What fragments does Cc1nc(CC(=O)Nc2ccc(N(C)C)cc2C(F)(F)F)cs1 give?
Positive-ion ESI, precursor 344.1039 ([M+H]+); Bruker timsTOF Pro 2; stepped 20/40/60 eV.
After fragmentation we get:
Peak m/z: 70.995, 112.022, 114.018, 140.017, 170.065, 185.089, 190.072, 203.080, 204.087, 205.095, 304.092, 306.090, 326.093, 344.104
Height: 27, 100, 5, 23, 5, 14, 14, 2, 4, 28, 23, 2, 17, 50
ion: -, C5H6NS+, -, C6H6NOS+, -, C9H11F2N2+, -, C9H10F3N2+, -, C9H12F3N2+, C15H15FN3OS+, -, C15H15F3N3S+, C15H17F3N3OS+
Collision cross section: 177.4
